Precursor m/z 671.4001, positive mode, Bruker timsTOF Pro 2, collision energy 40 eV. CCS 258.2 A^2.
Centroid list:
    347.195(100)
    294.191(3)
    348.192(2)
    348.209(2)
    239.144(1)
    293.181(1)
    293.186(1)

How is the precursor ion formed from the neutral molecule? [2M+Na]+
Formula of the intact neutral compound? C17H28N2O4
Annotation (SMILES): COC(C(=O)N1CCN(C(=O)C(OC)C2CC2)C(C)C1)C1CC1
